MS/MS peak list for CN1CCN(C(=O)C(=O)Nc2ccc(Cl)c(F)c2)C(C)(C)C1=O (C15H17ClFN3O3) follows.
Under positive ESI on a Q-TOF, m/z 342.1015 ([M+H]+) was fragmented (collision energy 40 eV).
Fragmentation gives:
strong (>30%): 256.065 [C11H12ClFN3O+] 141.103 [C7H13N2O+] 138.066 [C6H8N3O+] 126.092 [C7H12NO+] 95.061 69.034 [C4H5O+]
medium (5-30%): 257.050 [C11H11ClFN2O2+] 125.108 [C7H13N2+] 99.055 [C4H7N2O+] 86.061 [C4H8NO+] 85.077 [C4H9N2+] 84.081 [C5H10N+]
CCS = 184.1
